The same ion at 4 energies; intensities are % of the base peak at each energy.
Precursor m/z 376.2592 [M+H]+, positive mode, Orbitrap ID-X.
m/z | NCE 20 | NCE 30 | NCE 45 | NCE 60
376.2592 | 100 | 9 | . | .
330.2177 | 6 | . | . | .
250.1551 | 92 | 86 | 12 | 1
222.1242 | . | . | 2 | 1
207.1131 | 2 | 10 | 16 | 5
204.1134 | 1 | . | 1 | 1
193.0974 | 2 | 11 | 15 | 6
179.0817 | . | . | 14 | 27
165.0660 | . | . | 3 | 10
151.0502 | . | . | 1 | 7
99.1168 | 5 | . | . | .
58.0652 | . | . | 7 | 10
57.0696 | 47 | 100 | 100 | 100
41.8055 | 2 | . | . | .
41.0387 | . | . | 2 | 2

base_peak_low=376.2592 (C21H34N3O3+); base_peak_high=57.0696 (C4H9+)
What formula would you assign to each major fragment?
250.1551 C13H20N3O2+, 207.1131 C11H15N2O2+, 193.0974 C10H13N2O2+, 179.0817 C9H11N2O2+, 57.0696 C4H9+
Which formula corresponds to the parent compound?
C21H33N3O3
Structure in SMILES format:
CCOC(=O)c1ccc(N2CCCN(C(=O)C(C)C(CC)CC)CC2)nc1
